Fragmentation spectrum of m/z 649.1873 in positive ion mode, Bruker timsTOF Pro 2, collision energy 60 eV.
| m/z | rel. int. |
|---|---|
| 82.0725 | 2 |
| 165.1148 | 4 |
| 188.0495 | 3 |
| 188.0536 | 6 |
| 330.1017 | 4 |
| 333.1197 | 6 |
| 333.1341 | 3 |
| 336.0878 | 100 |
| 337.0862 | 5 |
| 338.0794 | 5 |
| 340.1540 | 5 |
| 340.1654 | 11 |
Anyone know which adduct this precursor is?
[2M+Na]+
MONOISOTOPIC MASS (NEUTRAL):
313.0984
Deduce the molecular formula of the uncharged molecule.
C14H19NO5S
Enter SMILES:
O=S(=O)(NCC1CCCC1O)c1cccc2c1OCCO2
